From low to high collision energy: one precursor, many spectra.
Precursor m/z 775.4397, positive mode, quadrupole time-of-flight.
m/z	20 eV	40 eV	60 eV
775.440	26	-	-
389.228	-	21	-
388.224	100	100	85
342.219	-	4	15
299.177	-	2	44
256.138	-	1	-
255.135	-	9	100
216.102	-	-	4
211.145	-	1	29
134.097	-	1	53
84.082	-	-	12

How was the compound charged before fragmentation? [2M+H]+. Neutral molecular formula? C21H29N3O4. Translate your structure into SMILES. Cc1cccc(N2CC(C(=O)N3CCC(N(C)CC(=O)O)CC3)CC2=O)c1C.
